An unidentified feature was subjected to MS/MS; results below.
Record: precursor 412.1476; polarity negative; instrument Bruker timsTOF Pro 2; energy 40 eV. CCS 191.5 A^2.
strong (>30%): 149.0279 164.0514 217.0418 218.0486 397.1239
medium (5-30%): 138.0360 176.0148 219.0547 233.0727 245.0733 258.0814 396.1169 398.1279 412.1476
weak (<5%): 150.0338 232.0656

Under [M-H]-, neutral M equals 412.1476 + 1.0073 = 413.1549 Da.
At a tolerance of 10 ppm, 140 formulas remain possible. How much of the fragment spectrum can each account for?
C20H23F4N3S 0.0 ppm, 100%
C22H21F2N3O3 -0.5 ppm, 100%
C18H20FN9S +0.6 ppm, 100%
No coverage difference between C22H21F2N3O3 and C20H23F4N3S was observed; formula = C22H21F2N3O3 (-0.5 ppm, RDBE 13).
Assign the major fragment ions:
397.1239 C21H17F2N3O3-, loss of a methyl radical (CH3)
396.1169 C21H16F2N3O3-, loss of CH4
245.0733 C13H10FN2O2-, loss of C9H10FNO
233.0727 C12H10FN2O2-, loss of C10H10FNO
217.0418 C11H6FN2O2-, loss of C11H14FNO
176.0148 C9H3FNO2-, loss of C13H17FN2O
164.0514 C9H7FNO-, loss of C13H13FN2O2
149.0279 C8H4FNO-, loss of C14H16FN2O2
138.0360 C7H5FNO-, loss of C15H15FN2O2
Cleavage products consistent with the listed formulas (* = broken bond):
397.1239 *Oc1ccc(F)c2[nH]c(C(=O)N3CCCN(C(=O)c4cccc(F)c4)CC3)cc12
396.1169 *Oc1ccc(F)c2[nH]c(C(=O)N3CCCN(C(=O)c4cccc(F)c4)CC3)cc12
176.0148 *Oc1ccc(F)c2[nH]c(C(*)=O)cc12
164.0514 *c1cc2c(OC)ccc(F)c2[nH]1
Final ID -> c1ccc(F)cc1C(=O)N1CCCN(C(=O)c2cc3c(OC)ccc(F)c3[nH]2)CC1 | C22H21F2N3O3
